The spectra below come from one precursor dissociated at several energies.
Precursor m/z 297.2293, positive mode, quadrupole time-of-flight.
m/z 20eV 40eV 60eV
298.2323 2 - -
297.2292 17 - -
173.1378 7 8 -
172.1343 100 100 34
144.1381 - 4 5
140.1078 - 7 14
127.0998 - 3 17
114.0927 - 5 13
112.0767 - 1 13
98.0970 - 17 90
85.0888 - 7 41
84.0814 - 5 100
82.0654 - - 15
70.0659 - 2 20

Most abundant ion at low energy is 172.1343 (C9H18NO2+); at high energy it is 84.0814 (C5H10N+).
1. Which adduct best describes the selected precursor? [M+H]+
2. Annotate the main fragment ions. 172.1343 C9H18NO2+; 140.1078 C8H14NO+; 114.0927 C6H12NO+; 112.0767 C6H10NO+; 98.0970 C6H12N+; 85.0888 C5H11N+; 84.0814 C5H10N+; 82.0654 C5H8N+
3. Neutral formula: C15H28N4O2
4. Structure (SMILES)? COCC1CN(Cc2ncnn2CC(C)C)CC(C)(C)O1
